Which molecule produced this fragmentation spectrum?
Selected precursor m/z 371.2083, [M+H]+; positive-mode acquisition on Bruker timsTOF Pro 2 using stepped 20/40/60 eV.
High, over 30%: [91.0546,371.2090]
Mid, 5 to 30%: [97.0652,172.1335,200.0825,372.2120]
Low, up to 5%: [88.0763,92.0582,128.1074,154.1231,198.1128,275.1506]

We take [M+H]+, so the intact neutral weighs 371.2083 - 1.0073 = 370.2010 Da.
Note: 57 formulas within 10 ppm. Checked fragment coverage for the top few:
C20H26N4O3 +1.4 ppm, 90%
C17H27FN4O4 -1.6 ppm, 88%
C18H31N2O4P -3.0 ppm, 90%
C19H31ClN2O3 -3.5 ppm, 90%
C13H23FN10O2 +5.6 ppm, 90%
Result: C20H26N4O3 (+1.4 ppm, RDBE 10). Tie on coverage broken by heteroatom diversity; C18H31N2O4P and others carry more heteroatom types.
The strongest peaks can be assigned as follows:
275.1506 C14H19N4O2+, loss of C6H8O
200.0825 C11H10N3O+, loss of C9H17NO2
172.1335 C9H18NO2+, loss of C11H9N3O
154.1231 C9H16NO+, loss of C11H11N3O2
97.0652 C6H9O+, loss of C14H18N4O2
91.0546 C7H7+, loss of C13H20N4O3; benzyl/tropylium
88.0763 C4H10NO+, loss of C16H17N3O2
Bond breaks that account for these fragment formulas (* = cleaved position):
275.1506 *OC(C)CN(*)C(=O)Nc1cnn(Cc2ccccc2)c1
200.0825 *C(=O)Nc1cnn(Cc2ccccc2)c1
172.1335 *N1CC(C)OC2(CCOC2C)C1
97.0652 *CC1(*)CCOC1C
Result: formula C20H26N4O3, SMILES CC1CN(C(=O)Nc2cnn(Cc3ccccc3)c2)CC2(CCOC2C)O1
